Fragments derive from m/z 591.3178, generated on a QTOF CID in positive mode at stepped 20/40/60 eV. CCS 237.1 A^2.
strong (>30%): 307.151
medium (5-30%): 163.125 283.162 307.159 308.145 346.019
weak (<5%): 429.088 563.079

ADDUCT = [2M+Na]+
NEUTRAL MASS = 284.1637
FORMULA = C16H20N4O
SMILES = c1(CNC(=O)c2ccccn2)ccc(N(CC)CC)nc1
NAME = N-{[6-(diethylamino)pyridin-3-yl]methyl}pyridine-2-carboxamide
